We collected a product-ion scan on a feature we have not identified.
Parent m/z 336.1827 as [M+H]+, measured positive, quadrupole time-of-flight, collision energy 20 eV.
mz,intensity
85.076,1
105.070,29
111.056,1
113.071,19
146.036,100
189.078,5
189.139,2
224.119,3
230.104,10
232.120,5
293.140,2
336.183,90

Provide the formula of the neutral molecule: C19H21N5O
Elucidated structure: Cc1ccccc1CN1CCN(C(=O)c2cnn3cccnc23)CC1
